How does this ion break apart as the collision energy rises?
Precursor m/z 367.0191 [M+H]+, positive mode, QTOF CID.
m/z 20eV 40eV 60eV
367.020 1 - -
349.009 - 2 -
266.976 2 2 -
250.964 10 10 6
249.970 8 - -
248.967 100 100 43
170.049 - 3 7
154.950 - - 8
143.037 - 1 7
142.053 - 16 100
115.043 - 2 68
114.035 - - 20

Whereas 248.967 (C10H6BrN2O+) is the most intense fragment under gentle conditions, 142.053 (C9H6N2+) prevails under harsh ones.
fragments	248.967 C10H6BrN2O+, 142.053 C9H6N2+
formula	C17H11BrN4O
smiles	N#Cc1ccc(NC(=O)c2ccn(-c3cccc(Br)c3)n2)cc1
